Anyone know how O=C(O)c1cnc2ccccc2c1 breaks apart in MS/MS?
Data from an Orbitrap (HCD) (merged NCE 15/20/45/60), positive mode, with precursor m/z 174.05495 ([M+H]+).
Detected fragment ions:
mz,intensity,formula
77.03869,4,C6H5+
95.04921,6,
103.05434,9,
128.04965,15,C9H6N+
130.06526,17,C9H8N+
146.06017,18,C9H8NO+
174.05500,100,C10H8NO2+
